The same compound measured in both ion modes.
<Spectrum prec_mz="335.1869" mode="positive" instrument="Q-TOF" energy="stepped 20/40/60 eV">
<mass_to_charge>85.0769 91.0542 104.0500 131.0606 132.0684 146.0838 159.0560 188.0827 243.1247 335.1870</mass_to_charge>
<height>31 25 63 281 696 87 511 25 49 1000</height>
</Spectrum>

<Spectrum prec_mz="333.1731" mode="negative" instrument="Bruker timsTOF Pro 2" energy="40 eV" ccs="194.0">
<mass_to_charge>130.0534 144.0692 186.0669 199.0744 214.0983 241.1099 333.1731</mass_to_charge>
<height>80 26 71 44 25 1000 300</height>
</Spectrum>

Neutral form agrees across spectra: 334.1796 from 335.1869 as [M+H]+; 334.1804 from 333.1731 as [M-H]-.
Question: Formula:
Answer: C20H22N4O
Question: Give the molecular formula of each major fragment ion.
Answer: from the [M-H]- precursor, 241.1099 C13H13N4O-; 199.0744 C11H9N3O-; 186.0669 C10H8N3O-; 130.0534 C8H6N2-
Question: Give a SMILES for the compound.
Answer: Cc1nc2cc(C(=O)N3CCN(Cc4ccccc4)CC3)ccc2[nH]1
Question: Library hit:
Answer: 5-(4-benzylpiperazine-1-carbonyl)-2-methyl-1H-1,3-benzodiazole
